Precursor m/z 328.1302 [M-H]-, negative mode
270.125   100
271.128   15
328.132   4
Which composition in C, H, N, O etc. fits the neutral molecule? C17H19N3O4
Which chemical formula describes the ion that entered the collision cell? C17H18N3O4-
Which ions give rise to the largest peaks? 270.125 C15H16N3O2-
SMILES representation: O=C(O)COc1ccc(C(=O)NC2CCCC2n2cccn2)cc1
Instrument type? Bruker timsTOF Pro 2
Energy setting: 20 eV
Collision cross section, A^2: 186.9
